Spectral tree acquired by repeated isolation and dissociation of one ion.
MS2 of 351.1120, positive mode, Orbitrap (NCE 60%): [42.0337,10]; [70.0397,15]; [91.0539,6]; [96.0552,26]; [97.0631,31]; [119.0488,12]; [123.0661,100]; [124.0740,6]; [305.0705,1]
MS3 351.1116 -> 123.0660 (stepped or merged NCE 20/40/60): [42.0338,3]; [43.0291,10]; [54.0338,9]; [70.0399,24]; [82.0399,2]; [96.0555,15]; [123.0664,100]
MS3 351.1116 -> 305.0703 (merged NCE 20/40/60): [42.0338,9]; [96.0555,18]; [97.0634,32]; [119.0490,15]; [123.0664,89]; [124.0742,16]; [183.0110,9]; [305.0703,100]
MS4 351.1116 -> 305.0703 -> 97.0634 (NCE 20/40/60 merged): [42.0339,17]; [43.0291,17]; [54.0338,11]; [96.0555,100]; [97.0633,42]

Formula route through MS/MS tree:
C15H19N4O4S+ -(C10H12O4S)-> C5H7N4+
C15H19N4O4S+ -(C2H6O)-> C13H13N4O3S+ -(C9H6NO3S)-> C4H7N3+
What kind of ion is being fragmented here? [M+H]+
What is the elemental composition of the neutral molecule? C15H18N4O4S
Annotation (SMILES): CCOC(=O)c1cc(S(=O)(=O)N2CCn3cnnc3C2)ccc1C
Name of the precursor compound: ethyl 2-methyl-5-{5H,6H,7H,8H-[1,2,4]triazolo[4,3-a]pyrazine-7-sulfonyl}benzoate
